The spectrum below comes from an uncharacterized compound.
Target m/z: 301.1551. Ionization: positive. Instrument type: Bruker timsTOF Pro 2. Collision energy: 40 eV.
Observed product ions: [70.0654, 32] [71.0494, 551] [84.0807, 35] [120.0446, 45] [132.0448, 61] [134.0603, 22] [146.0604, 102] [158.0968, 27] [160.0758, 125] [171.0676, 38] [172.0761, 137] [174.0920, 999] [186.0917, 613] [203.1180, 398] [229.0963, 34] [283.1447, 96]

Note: [M+H]+ assumed; M = 301.1551 - 1.0073 = 300.1478 Da.
Accurate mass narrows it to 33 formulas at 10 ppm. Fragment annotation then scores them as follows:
C17H20N2O3 +1.4 ppm, 99%
C11H21N6O2P +4.9 ppm, 95%
C10H17FN8O2 +6.6 ppm, 97%
Parsimony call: C17H20N2O3 (+1.4 ppm, RDBE 9) beats C10H17FN8O2, which covers the fragments equally but needs more heteroatom kinds.
Taking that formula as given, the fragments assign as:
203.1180 C12H15N2O+, loss of C5H6O2
186.0917 C12H12NO+, loss of C5H9NO2
174.0920 C11H12NO+, loss of C6H9NO2
172.0761 C11H10NO+, loss of C6H11NO2
71.0494 C4H7O+, loss of C13H14N2O2
Assigned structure c12ccccc1nc(C1CCCN(C(=O)C3CCCO3)C1)o2; molecular formula C17H20N2O3.
